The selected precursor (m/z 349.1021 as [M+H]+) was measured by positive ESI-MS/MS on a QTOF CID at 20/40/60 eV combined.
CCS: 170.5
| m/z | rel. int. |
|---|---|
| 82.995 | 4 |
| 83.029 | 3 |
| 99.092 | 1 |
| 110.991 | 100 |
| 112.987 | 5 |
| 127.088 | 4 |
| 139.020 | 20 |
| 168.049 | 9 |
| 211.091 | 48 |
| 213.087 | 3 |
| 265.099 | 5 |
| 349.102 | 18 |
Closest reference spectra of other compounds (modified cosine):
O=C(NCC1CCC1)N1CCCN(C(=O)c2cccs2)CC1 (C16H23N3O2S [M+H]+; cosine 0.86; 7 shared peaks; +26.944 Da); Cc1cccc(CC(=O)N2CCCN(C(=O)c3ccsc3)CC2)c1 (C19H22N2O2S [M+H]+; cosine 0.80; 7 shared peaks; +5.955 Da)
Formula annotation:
C17H17FN2O3S
Q: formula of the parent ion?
C17H18FN2O3S+
Annotate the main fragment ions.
265.099 C13H14FN2O3+; 211.091 C10H15N2OS+; 139.020 C7H4FO2+; 127.088 C6H11N2O+; 82.995 C4H3S+
Resolved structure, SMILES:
O=C(c1cccs1)N1CCCN(C(=O)c2c(O)cccc2F)CC1
